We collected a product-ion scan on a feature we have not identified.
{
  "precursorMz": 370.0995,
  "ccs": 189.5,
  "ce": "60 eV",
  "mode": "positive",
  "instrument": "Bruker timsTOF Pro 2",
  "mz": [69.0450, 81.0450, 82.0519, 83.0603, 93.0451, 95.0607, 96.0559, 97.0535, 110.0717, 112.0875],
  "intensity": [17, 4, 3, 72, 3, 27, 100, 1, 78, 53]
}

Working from [M+H]+: M = 370.0995 - 1.0073 = 369.0922 Da.
Filtering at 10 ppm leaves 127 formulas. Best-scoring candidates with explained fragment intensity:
C17H15F4N3S -0.2 ppm, 100%
C16H18Cl2FN5 -0.3 ppm, 100%
C9H11F4N9O3 +0.3 ppm, 100%
C13H15N5O8 +0.4 ppm, 100%
C16H20ClN3O3S +2.3 ppm, 100%
Both C16H20ClN3O3S and C13H15N5O8 annotate the same product ions, yet the formula is C16H20ClN3O3S (+2.3 ppm, RDBE 8).
Taking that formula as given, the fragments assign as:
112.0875 C5H10N3+, loss of C11H11ClO3S
110.0717 C5H8N3+, loss of C11H13ClO3S
96.0559 C4H6N3+, loss of C12H15ClO3S
95.0607 C5H7N2+, loss of C11H14ClNO3S
83.0603 C4H7N2+, loss of C12H14ClNO3S
Annotated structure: 5-chloro-2-(2-cyclopropylethoxy)-N-[(1-methyl-1H-imidazol-5-yl)methyl]benzene-1-sulfonamide (C16H20ClN3O3S), Cn1cncc1CNS(=O)(=O)c1cc(Cl)ccc1OCCC1CC1
